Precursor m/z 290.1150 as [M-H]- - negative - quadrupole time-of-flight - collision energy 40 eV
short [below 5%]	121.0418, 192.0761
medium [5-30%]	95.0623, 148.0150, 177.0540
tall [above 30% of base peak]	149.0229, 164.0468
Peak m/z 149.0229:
C8H5O3-
Formula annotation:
C14H17N3O4
Elucidated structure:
O=C(O)c1cc(CN(C)C(=O)c2cnn(CC)c2)oc1C
State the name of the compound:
5-{[1-(1-ethyl-1H-pyrazol-4-yl)-N-methylformamido]methyl}-2-methylfuran-3-carboxylic acid
